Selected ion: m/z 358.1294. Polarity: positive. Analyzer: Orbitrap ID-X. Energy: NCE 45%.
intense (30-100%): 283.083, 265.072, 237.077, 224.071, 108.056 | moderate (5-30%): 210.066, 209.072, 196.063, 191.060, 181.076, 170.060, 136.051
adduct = [M+H]+
candidate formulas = C20H15N5O2 (-1.3 ppm), C15H15F4N5O (+2.4 ppm), C11H24ClN5O4S (-4.6 ppm); 36 CHNOPSFCl formulas within 5 ppm
formula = C20H15N5O2
fragments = 265.072 C14H9N4O2+, 237.077 C13H9N4O+, 224.071 C14H10NO2+, 209.072 C13H9N2O+, 191.060 C13H7N2+
groups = amide, benzene ring, pyridine
smiles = O=C(Nc1ccccc1)c1cccc(C(=O)Nc2ccc3nncn3c2)c1
